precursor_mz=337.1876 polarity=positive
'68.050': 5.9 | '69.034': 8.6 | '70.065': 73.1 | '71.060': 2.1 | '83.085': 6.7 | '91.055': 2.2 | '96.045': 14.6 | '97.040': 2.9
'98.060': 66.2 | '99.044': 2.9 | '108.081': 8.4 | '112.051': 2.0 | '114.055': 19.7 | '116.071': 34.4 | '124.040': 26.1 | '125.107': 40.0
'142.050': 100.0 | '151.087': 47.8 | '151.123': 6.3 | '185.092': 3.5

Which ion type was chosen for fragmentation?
[M+H]+
Deduce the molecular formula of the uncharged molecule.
C16H24N4O4
Deduce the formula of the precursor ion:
C16H25N4O4+
The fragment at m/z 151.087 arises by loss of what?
C8H14N2O3
Give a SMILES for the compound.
CC(NC(=O)N1CCC(C(=O)O)C1)c1nc(C2CCCCC2)no1
MS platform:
Bruker timsTOF Pro 2
Energy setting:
40 eV
Collision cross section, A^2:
184.9
